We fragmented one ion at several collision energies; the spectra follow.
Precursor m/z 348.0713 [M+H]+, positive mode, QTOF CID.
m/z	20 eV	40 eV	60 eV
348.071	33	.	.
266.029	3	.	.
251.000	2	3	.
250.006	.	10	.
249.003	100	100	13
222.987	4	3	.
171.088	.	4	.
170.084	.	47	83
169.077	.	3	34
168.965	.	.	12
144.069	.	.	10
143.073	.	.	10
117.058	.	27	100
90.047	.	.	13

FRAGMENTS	249.003 C11H10BrN2+, 170.084 C11H10N2+, 169.077 C11H9N2+, 144.069 C9H8N2+
FORMULA	C16H18BrN3O
NAME	N-{1-[4-(4-bromophenyl)-1H-imidazol-2-yl]ethyl}pent-4-enamide
SMILES	C=CCCC(=O)NC(C)c1nc(-c2ccc(Br)cc2)c[nH]1
